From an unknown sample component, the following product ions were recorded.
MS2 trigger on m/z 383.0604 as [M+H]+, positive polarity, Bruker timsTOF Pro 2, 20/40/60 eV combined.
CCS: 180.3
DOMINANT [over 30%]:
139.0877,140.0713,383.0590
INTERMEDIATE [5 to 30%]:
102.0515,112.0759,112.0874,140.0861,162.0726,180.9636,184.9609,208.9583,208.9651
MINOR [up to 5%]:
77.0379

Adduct [M+H]+ -> M = 383.0604 - 1.0073 = 382.0531 Da
Elemental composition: C16H19BrN2O4, +0.8 ppm, RDBE 8.
Given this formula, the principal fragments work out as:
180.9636 C8H6Br+, loss of C8H14N2O4
140.0713 C7H10NO2+, loss of C9H10BrNO2
139.0877 C7H11N2O+, loss of C9H9BrO3
112.0759 C6H10NO+, loss of C10H10BrNO3
77.0379 C6H5+, loss of C10H15BrN2O4; phenyl
Substructures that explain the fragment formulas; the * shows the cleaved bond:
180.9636 *CC(*)c1cccc(Br)c1
140.0713 *C(=O)C1CCN(C)C(=O)C1
112.0759 *C1CCN(C)C(=O)C1
77.0379 *c1cccc(*)c1
Verdict: CN1CCC(C(=O)NC(CC(=O)O)c2cccc(Br)c2)CC1=O (formula C16H19BrN2O4).
